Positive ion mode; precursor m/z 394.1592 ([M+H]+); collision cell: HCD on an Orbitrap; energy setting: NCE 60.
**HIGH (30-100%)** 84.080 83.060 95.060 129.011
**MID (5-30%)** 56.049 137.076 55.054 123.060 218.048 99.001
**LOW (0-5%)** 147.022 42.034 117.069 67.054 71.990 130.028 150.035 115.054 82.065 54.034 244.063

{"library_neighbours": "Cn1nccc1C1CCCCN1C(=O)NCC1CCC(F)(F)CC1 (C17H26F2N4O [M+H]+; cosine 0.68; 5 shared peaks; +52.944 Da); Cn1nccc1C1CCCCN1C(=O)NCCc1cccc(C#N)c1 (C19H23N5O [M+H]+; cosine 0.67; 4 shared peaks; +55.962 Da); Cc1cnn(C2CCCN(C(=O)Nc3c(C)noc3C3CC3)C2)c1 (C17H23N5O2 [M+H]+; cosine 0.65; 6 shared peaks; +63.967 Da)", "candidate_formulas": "C19H24FN3O3S (-0.8 ppm), C11H28N3O10P (+1.8 ppm), C16H31ClF3NS2 (-4.9 ppm); 57 CHNOPSFCl formulas within 5 ppm", "formula": "C19H24FN3O3S", "fragments": "137.076 C9H10F+; 129.011 C4H5N2OS+; 123.060 C8H8F+; 99.001 C3H3N2S+; 84.080 C5H10N+; 83.060 C4H7N2+; 56.049 C3H6N+; 55.054 C4H7+", "smiles": "Cn1ccnc1S(=O)(=O)C1CCN(C(=O)CCc2ccc(F)c(C)c2)CC1"}
